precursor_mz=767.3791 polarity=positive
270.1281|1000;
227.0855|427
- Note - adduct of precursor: [M+NH4]+
- MONOISOTOPIC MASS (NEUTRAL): 749.3458
- Proposed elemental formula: C39H51N5O8S
- Count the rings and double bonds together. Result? 17
- What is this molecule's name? DBCO-PEG4-Biotin
- Canonical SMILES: O=C(CCCCC1SCC2NC(=O)NC21)NCCOCCOCCOCCOCCC(=O)NCCC(=O)N1Cc2ccccc2C#Cc2ccccc21
- Which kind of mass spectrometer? Orbitrap ID-X
- CE: NCE 20/30/60 merged
